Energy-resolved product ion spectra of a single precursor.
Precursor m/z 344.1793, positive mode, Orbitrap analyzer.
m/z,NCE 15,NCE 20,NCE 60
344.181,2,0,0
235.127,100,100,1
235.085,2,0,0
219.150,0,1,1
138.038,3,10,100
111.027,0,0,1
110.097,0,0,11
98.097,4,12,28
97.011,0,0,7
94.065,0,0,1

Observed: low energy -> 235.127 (C13H19N2S+) base peak; high energy -> 138.038 (C7H8NS+) base peak.
Question: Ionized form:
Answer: [M+H]+
Question: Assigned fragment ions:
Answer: 235.127 C13H19N2S+; 138.038 C7H8NS+; 110.097 C7H12N+; 98.097 C6H12N+
Question: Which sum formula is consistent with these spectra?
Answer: C19H25N3OS
Question: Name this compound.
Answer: 2-{[1-({4H,5H,6H-cyclopenta[d][1,3]thiazol-2-yl}methyl)piperidin-4-yl]methoxy}-3-methylpyridine
Question: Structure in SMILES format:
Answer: Cc1cccnc1OCC1CCN(Cc2nc3c(s2)CCC3)CC1
